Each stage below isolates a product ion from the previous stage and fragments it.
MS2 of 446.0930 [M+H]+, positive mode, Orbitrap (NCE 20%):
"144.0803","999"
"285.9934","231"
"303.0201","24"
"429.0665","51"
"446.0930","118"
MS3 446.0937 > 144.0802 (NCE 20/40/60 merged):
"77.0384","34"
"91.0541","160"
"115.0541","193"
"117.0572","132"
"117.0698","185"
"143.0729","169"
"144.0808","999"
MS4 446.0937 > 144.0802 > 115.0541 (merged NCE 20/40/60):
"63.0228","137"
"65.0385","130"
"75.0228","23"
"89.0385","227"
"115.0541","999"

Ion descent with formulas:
C21H21ClN3O4S+ -(C11H11ClN2O4S)-> C10H10N+ -(CH3N)-> C9H7+
Which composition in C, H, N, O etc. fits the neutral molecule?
C21H20ClN3O4S
Enter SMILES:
CC1CS(=O)(=O)N(c2ccc(C(=O)NCCc3c[nH]c4ccccc34)c(Cl)c2)C1=O
